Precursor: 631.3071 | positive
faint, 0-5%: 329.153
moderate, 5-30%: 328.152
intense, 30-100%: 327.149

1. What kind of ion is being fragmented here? [2M+Na]+
2. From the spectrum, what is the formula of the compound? C17H21FN2O2
3. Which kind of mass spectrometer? Bruker timsTOF Pro 2
4. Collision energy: 20 eV
5. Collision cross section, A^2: 253.3
